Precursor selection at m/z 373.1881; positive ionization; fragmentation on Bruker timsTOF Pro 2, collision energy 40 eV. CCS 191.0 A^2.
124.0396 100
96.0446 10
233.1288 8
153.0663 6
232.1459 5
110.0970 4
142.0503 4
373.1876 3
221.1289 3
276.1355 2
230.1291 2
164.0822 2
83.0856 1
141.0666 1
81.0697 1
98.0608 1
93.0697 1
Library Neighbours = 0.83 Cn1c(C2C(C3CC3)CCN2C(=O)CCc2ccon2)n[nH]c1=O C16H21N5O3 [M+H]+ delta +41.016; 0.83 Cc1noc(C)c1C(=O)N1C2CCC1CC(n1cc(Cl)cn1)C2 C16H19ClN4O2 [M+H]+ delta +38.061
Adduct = [M+H]+
Formula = C19H24N4O4
Precursor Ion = C19H25N4O4+
Fragments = 233.1288 C13H17N2O2+; 232.1459 C13H18N3O+; 153.0663 C7H9N2O2+; 124.0396 C6H6NO2+; 110.0970 C7H12N+; 96.0446 C5H6NO+
Groups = amide, piperidine, pyrrolidine
Smiles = n1c(C(=O)N2CCCC3CN(C(=O)c4coc(CC)n4)CC32)coc1CC
